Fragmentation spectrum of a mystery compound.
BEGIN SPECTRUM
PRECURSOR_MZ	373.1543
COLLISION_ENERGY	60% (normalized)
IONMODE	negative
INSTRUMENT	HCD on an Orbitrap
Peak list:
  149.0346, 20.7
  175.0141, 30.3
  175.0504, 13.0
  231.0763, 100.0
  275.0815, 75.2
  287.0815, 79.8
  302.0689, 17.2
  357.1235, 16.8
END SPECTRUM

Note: [M-H]- assumed; M = 373.1543 + 1.0073 = 374.1616 Da.
Neutral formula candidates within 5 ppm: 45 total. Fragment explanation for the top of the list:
C18H23ClN6O -1.6 ppm, 100%
C19H26F3O2P -1.8 ppm, 100%
C10H25Cl2FN10 -2.4 ppm, 95%
C23H22N2O3 -3.9 ppm, 100%
Candidate C23H22N2O3 preferred (-3.9 ppm, RDBE 14); candidates such as C18H23ClN6O achieve the same coverage only with more heteroatom kinds.
Product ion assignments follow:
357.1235 C22H17N2O3-, loss of CH4
302.0689 C18H10N2O3-, loss of C5H11
287.0815 C18H11N2O2-, loss of C5H10O
275.0815 C17H11N2O2-, loss of C6H10O
231.0763 C12H11N2O3-, loss of C11H10
175.0504 C9H7N2O2-, loss of C14H14O
We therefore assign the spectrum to COc1cc(NC(=O)c2cccc3ccccc23)ccc1N1CCCCC1=O, a compound of formula C23H22N2O3.
